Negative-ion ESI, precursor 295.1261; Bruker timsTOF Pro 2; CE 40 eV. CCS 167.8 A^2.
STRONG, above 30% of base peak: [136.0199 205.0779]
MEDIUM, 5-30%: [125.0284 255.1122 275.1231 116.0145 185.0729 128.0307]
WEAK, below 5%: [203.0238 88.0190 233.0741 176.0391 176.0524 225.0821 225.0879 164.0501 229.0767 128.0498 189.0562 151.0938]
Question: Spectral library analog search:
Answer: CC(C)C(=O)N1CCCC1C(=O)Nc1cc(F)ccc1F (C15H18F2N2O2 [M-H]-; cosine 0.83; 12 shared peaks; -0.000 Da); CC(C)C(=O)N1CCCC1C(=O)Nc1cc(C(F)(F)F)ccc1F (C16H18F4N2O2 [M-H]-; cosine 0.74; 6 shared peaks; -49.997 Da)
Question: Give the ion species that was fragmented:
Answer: [M-H]-
Question: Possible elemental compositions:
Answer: C15H18F2N2O2 (-0.9 ppm), C10H19ClF2N6 (+2.0 ppm), C13H23F2O3P (-6.5 ppm), C15H21FN2OS (-8.4 ppm); 27 CHNOPSFCl formulas within 10 ppm
Question: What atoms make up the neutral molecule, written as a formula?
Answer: C15H18F2N2O2
Question: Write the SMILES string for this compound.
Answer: CC(C)C(=O)N1CCCC1C(=O)Nc1ccc(F)cc1F
